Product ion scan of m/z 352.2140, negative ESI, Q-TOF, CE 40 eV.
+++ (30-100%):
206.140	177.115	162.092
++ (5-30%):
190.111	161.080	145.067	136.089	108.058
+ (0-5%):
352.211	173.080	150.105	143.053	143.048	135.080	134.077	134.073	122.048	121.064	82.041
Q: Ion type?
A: [M-H]-
Q: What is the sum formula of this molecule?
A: C20H27N5O
Q: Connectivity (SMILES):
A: Cc1nnc(C2CN(C)CC23CN(C(=O)CCc2ccccc2C)C3)[nH]1
